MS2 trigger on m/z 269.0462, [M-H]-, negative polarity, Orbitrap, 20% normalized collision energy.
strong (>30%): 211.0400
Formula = C15H10O5
Smiles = O=c1c2ccccc2oc2cc(OCC(=O)O)ccc12
Name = 2-((9-oxo-9H-xanthen-3-yl)oxy)acetic acid
